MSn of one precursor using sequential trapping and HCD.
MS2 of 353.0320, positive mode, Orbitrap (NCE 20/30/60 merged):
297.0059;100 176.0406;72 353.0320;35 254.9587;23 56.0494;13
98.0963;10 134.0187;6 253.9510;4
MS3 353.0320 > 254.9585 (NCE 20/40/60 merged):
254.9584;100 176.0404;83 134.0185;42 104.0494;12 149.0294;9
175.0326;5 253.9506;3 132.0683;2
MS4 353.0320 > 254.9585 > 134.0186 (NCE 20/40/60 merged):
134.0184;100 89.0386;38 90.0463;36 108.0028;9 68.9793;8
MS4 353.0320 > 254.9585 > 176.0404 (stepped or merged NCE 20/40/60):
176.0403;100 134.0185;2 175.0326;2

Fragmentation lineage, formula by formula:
C15H18BrN2OS+ -(C6H10O)-> C9H8BrN2S+
adduct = [M+H]+
formula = C15H17BrN2OS
smiles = C(C)C(=O)N(CCC)c1nc(-c2cccc(Br)c2)cs1
name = N-[4-(3-bromophenyl)-1,3-thiazol-2-yl]-N-propylpropanamide
